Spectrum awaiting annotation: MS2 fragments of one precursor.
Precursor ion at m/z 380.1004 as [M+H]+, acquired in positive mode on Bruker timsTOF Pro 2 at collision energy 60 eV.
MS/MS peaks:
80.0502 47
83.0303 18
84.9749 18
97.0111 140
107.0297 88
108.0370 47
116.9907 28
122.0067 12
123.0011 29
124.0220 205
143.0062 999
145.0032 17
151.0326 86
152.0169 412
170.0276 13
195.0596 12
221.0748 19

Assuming [M+H]+, what neutral mass results? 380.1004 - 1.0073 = 379.0931 Da.
Of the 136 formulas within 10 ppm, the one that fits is C18H19ClFN3OS (+2.6 ppm, RDBE 10).
Breaking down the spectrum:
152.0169 C7H6NOS+, loss of C11H14ClFN2
151.0326 C7H7N2S+, loss of C11H13ClFNO
143.0062 C7H5ClF+, loss of C11H15N3OS
124.0220 C6H6NS+, loss of C12H14ClFN2O
108.0370 C7H5F+, loss of C11H15ClN3OS
107.0297 C7H4F+, loss of C11H16ClN3OS
Everything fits O=C(c1csc(C2CC2)n1)N1CCN(Cc2c(F)cccc2Cl)CC1, a C18H19ClFN3OS molecule.
